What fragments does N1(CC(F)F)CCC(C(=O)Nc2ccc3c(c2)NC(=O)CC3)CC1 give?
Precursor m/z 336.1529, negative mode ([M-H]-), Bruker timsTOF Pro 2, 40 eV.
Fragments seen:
119.0619 36 C7H7N2-
159.0557 2 C9H7N2O-
161.0722 100 C9H9N2O-
187.0515 52 C10H7N2O2-
255.1138 6 C15H15N2O2-
270.1245 3 C15H16N3O2-
294.1425 9 C15H18F2N3O-
296.1404 19 C17H18N3O2-
316.1473 70 C17H19FN3O2-
336.1531 73 C17H20F2N3O2-
Collision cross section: 186.3
